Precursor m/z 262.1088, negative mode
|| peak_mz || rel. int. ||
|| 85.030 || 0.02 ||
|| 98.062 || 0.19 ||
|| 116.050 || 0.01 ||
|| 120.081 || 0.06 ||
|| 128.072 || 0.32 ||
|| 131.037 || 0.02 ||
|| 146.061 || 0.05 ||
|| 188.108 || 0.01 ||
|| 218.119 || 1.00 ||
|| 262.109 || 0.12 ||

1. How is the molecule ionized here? [M-H]-
2. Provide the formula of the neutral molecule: C14H17NO4
3. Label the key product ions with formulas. 218.119 C13H16NO2-, 128.072 C6H10NO2-, 98.062 C5H8NO-
4. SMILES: Cc1c(C(=O)O)cccc1N(C)C(=O)C1CCOC1
5. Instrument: Bruker timsTOF Pro 2
6. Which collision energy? stepped 20/40/60 eV
7. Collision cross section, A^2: 165.9
